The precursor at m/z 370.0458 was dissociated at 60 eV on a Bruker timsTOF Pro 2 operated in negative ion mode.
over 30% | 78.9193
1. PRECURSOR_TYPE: [M-H]-
2. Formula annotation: C16H19BrFNO3
3. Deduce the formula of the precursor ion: C16H18BrFNO3-
4. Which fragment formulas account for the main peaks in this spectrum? 78.9193 Br-
5. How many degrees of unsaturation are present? 7
6. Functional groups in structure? carboxylic acid, amide, benzene ring, piperidine, aryl fluoride, aryl bromide
7. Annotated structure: CC(Cc1ccc(F)c(Br)c1)C(=O)N1CCC(C(=O)O)CC1
